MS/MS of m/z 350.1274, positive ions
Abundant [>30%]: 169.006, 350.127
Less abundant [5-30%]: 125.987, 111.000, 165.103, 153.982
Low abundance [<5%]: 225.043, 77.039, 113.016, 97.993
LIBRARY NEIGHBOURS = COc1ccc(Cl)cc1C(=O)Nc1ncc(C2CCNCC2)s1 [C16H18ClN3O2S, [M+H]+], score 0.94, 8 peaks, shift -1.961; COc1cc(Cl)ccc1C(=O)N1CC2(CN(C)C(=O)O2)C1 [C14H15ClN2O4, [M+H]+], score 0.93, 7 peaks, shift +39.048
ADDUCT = [M+H]+
NEUTRAL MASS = 349.1193
FORMULA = C17H20ClN3O3
FRAGMENTS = 169.006 C8H6ClO2+; 165.103 C9H13N2O+; 111.000 C6H4Cl+
SMILES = COc1ccc(Cl)cc1C(=O)NC1CCC(Cc2nnc(C)o2)C1
NAME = 5-chloro-2-methoxy-N-[(1S,3R)-3-[(5-methyl-1,3,4-oxadiazol-2-yl)methyl]cyclopentyl]benzamide
INSTRUMENT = Bruker timsTOF Pro 2
COLLISION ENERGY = stepped 20/40/60 eV
CCS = 176.5
